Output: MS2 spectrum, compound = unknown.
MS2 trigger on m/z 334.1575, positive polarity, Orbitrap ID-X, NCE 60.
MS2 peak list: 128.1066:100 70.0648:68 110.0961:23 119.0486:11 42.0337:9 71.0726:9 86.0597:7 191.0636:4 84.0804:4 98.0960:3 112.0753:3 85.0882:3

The [M+H]+ assignment implies a neutral mass of 334.1575 - 1.0073 = 333.1502 Da.
26 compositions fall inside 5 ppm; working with C17H23N3O2S (-2.6 ppm; RDBE 8).
Explaining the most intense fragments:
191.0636 C10H11N2S+, loss of C7H13NO2
128.1066 C7H14NO+, loss of C10H10N2OS
110.0961 C7H12N+, loss of C10H12N2O2S
98.0960 C6H12N+, loss of C11H12N2O2S
86.0597 C4H8NO+, loss of C13H16N2OS
84.0804 C5H10N+, loss of C12H14N2O2S
71.0726 C4H9N+, loss of C13H15N2O2S
70.0648 C4H8N+, loss of C13H16N2O2S
42.0337 C2H4N+, loss of C15H20N2O2S
Cleaved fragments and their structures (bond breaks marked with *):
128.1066 *CN1CC(C)OC(C)C1
The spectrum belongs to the C17H23N3O2S compound c12sc(NC(=O)CN3CC(C)OC(C)C3)c(C#N)c1CCCC2.
